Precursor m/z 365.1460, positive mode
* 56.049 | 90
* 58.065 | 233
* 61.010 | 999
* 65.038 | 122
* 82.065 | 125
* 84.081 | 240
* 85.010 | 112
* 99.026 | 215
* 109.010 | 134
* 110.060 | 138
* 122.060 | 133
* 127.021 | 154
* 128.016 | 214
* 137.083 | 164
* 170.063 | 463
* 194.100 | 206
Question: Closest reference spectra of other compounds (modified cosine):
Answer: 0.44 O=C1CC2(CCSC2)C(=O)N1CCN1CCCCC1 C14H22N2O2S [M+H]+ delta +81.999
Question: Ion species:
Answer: [M+H]+
Question: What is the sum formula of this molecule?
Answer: C17H24N4OS2
Question: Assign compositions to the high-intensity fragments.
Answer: 194.100 C11H16NS+; 137.083 C8H11NO+; 122.060 C7H8NO+; 110.060 C6H8NO+; 109.010 C6H5S+; 99.026 C5H7S+; 84.081 C5H10N+; 58.065 C3H8N+
Question: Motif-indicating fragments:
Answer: 84.081 = tetrahydropyridinium (piperidine type)
Question: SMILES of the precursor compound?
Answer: CCCc1nnsc1C(=O)NCCN1CCC(c2cccs2)CC1
Question: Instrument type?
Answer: Orbitrap ID-X
Question: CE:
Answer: NCE 60%
